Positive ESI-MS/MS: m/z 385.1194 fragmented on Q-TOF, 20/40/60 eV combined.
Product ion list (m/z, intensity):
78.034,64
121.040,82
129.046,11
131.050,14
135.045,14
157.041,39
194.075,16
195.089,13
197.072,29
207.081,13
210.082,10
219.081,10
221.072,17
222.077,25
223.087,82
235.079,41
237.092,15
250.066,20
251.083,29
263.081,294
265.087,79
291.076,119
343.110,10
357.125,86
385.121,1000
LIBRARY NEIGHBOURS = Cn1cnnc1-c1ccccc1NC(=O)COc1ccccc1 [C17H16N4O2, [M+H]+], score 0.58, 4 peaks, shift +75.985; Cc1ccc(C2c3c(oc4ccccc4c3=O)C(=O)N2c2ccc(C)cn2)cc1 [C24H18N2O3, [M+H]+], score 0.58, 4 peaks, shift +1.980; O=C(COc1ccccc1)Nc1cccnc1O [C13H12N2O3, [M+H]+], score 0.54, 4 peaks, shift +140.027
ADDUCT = [M+H]+
CANDIDATE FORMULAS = C10H22Cl2N10S (-1.4 ppm), C23H16N2O4 (+2.9 ppm), C11H22ClF4N4O2P (+4.2 ppm), C13H26ClN4O3PS (-7.9 ppm); 155 CHNOPSFCl formulas within 10 ppm
FORMULA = C23H16N2O4
FRAGMENTS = 357.125 C22H17N2O3+; 291.076 C17H11N2O3+; 265.087 C17H13O3+; 263.081 C16H11N2O2+; 121.040 C6H5N2O+
NEUTRAL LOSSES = CO (carbon monoxide) to 357.125
SMILES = Cc1ccc2oc3c(c(=O)c2c1)C(c1cccc(O)c1)N(c1ccccn1)C3=O
NAME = 1-(3-hydroxyphenyl)-7-methyl-2-(pyridin-2-yl)-1H,2H,3H,9H-chromeno[2,3-c]pyrrole-3,9-dione
